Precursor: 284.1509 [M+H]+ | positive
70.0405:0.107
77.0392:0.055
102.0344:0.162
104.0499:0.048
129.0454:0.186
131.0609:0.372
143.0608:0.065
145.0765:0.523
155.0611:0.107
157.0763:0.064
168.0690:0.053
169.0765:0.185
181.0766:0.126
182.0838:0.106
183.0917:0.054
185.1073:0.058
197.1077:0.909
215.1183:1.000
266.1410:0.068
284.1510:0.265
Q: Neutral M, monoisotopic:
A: 283.1433
Q: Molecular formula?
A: C15H17N5O
Q: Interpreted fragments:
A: 215.1183 C13H15N2O+, 197.1077 C13H13N2+, 145.0765 C9H9N2+
Q: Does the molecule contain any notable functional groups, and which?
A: alcohol; aniline nitrogen; nitrile; benzene ring; piperidine
Q: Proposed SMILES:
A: N#Cc1ccc(N2CCCC(O)(Cn3ccnn3)C2)cc1
Q: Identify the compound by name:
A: 4-{3-hydroxy-3-[(1H-1,2,3-triazol-1-yl)methyl]piperidin-1-yl}benzonitrile
Q: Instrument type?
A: Bruker timsTOF Pro 2
Q: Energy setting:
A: 20/40/60 eV combined
Q: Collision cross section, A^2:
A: 175.9
